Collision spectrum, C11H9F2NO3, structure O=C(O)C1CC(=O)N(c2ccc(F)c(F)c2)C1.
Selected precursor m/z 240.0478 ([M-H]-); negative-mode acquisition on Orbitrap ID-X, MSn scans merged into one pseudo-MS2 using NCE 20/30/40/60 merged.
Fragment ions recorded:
MAJOR (over 30%): m/z 88.0190 99.0084 128.0314 196.0573
MODERATE (5 to 30%): m/z 41.9983 55.0187 67.0187 86.0035 154.0106 182.0417 210.0365 240.0469
